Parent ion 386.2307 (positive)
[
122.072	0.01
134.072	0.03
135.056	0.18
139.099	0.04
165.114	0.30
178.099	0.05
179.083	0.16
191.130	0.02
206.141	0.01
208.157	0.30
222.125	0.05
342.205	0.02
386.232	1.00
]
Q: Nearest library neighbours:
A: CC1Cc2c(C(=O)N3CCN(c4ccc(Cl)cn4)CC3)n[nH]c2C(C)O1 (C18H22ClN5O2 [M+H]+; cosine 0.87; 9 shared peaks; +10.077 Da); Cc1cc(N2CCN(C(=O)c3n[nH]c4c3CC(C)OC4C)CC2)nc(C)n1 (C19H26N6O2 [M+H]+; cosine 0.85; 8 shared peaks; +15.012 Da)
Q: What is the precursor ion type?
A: [M+H]+
Q: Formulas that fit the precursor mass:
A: C19H27N7O2 (+2.1 ppm), C16H31ClF3N5 (+3.7 ppm), C18H31N3O6 (+5.5 ppm), C16H37ClN3O3P (-7.0 ppm), C27H28FN (+7.4 ppm); 46 CHNOPSFCl formulas within 10 ppm
Q: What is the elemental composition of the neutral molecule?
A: C19H27N7O2
Q: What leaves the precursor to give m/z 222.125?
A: C8H12N4
Q: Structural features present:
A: amide, piperazine, pyrazole, pyrimidine
Q: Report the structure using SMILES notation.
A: CC1Cc2c(C(=O)N3CCN(c4ccnc(N(C)C)n4)CC3)n[nH]c2C(C)O1
Q: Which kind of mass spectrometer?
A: Bruker timsTOF Pro 2
Q: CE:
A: stepped 20/40/60 eV
Q: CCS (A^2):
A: 196.6
